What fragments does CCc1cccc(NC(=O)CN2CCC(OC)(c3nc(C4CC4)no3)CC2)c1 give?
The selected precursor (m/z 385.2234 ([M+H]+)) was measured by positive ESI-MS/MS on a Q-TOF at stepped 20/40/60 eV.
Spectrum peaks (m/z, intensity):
mass_to_charge: [385.224, 236.140, 134.097, 192.114, 353.199, 204.114, 163.088, 206.130, 191.118, 110.061, 95.061, 126.092]
rel_int: [100, 57, 26, 17, 16, 16, 8, 6, 4, 3, 3, 3]
ann: ["C21H29N4O3+", "C12H18N3O2+", "C9H12N+", "C10H14N3O+", "C20H25N4O2+", "C11H14N3O+", "C9H11N2O+", "C11H16N3O+", "C11H15N2O+", "C6H8NO+", "C5H7N2+", "C7H12NO+"]
